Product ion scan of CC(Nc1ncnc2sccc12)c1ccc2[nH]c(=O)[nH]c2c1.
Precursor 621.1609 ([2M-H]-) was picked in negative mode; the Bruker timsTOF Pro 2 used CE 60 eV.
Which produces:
159.056, 100;
150.012, 96;
310.076, 13;
158.051, 2
CCS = 252.0
